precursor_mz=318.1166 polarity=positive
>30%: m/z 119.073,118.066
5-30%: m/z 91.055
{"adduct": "[M+H]+", "neutral_mass": "317.1086", "candidate_formulas": "C11H18F3NO6 (+2.2 ppm), C17H19NO3S (+2.4 ppm), C18H12FN5 (+5.2 ppm), C12H19F4NO2S (+6.5 ppm), C9H18ClF2N5O3 (+8.5 ppm); 50 CHNOPSFCl formulas within 10 ppm", "formula": "C17H19NO3S", "smiles": "CCOc1ccc(S(=O)(=O)N2CCc3ccccc32)cc1C", "instrument": "Bruker timsTOF Pro 2", "collision_energy": "stepped 20/40/60 eV", "ccs": "168.9"}
